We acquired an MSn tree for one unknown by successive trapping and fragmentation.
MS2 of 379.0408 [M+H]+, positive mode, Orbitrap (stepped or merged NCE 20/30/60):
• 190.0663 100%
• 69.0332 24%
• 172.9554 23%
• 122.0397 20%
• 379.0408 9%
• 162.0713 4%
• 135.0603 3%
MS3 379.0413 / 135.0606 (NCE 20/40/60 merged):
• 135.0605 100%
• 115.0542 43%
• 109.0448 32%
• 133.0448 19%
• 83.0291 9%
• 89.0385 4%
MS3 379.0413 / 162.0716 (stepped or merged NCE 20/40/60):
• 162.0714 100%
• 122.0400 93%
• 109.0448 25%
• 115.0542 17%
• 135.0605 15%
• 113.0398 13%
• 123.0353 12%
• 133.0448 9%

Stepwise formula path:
C18H14Cl2FN2O2+, minus C8H5Cl2NO2 gives C10H9FN+
{"formula": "C18H13Cl2FN2O2", "smiles": "c1cc(Cl)c(Cl)c(C(=O)NCCc2coc(-c3ccc(F)cc3)n2)c1"}
